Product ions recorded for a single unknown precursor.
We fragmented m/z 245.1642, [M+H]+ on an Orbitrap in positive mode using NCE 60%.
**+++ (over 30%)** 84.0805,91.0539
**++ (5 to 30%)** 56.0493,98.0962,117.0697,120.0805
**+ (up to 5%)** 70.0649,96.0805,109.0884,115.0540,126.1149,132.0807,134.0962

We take [M+H]+, so the intact neutral weighs 245.1642 - 1.0073 = 244.1569 Da.
My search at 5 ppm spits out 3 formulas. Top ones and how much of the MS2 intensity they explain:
C15H20N2O -2.6 ppm, 100%
C10H20F4N2 +2.7 ppm, 0%
C8H17FN8 +3.7 ppm, 100%
Fragment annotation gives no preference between C15H20N2O and C8H17FN8; C15H20N2O is the formula (-2.6 ppm, RDBE 7).
Interpreting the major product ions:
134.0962 C9H12N+, loss of C6H9NO
120.0805 C8H10N+, loss of C7H11NO
117.0697 C9H9+, loss of C6H12N2O
98.0962 C6H12N+, loss of C9H9NO
91.0539 C7H7+, loss of C8H14N2O; benzyl/tropylium
84.0805 C5H10N+, loss of C10H11NO; tetrahydropyridinium (piperidine type)
56.0493 C3H6N+, loss of C12H15NO
Bond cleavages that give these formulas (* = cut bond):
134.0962 *CC(Cc1ccccc1)N*
120.0805 *NC(*)Cc1ccccc1
117.0697 *CC(*)Cc1ccccc1
98.0962 *CN1CCCCC1*
Assigned: Verruculotoxin / C15H20N2O / O=C1NC(Cc2ccccc2)CN2CCCCC12
Natural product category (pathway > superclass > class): Alkaloids / Lysine alkaloids
Reported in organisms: Talaromyces verruculosus
